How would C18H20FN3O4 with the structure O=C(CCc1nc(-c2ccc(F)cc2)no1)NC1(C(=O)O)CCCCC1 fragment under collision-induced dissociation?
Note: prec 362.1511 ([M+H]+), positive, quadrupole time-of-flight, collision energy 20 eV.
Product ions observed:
>30% at m/z 316.1466 [C17H19FN3O2+] 219.0569 [C11H8FN2O2+].
5-30% at m/z 191.0623 [C10H8FN2O+] 98.0968 [C6H12N+] 180.1021 [C10H14NO2+].
<5% at m/z 344.1411 [C18H19FN3O3+].
